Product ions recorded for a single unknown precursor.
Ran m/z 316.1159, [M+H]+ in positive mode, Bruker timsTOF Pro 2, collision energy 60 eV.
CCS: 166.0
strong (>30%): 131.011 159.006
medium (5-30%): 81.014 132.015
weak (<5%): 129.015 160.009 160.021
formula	C15H16F3NO3
groups	carboxylic acid; amide; benzene ring; aryl fluoride
smiles	O=C(O)CC1CCCN(C(=O)c2cc(F)c(F)c(F)c2)CC1
